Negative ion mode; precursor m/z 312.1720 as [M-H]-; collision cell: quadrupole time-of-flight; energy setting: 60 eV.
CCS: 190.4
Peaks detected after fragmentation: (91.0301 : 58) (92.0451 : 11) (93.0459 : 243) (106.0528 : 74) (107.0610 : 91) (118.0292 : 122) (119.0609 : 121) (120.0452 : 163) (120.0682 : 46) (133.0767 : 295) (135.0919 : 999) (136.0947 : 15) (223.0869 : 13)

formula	C18H23N3O2
smiles	CCOc1ccc(CNC(=O)c2cnc(C(C)C)nc2C)cc1
name	N-[(4-ethoxyphenyl)methyl]-4-methyl-2-(propan-2-yl)pyrimidine-5-carboxamide
